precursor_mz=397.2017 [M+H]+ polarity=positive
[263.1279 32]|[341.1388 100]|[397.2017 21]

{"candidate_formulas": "C21H29FO6 (-1.0 ppm), C17H25F5N4O (-1.1 ppm), C24H28O5 (+1.9 ppm), C19H29ClF4N2 (-2.8 ppm), C16H32N2O7S (+3.5 ppm); 38 CHNOPSFCl formulas within 5 ppm", "formula": "C24H28O5", "precursor_ion": "C24H29O5+", "fragments": "341.1388 C20H21O5+; 263.1279 C15H19O4+", "class": "Linear 1,3-diarylpropanoids / Chalcones and dihydrochalcones", "smiles": "c1cc(OC)ccc1C=CC(=O)c1c(OC)cc(OC)c(CC=C(C)C)c1OC", "instrument": "Orbitrap ID-X", "collision_energy": "20% (normalized)"}
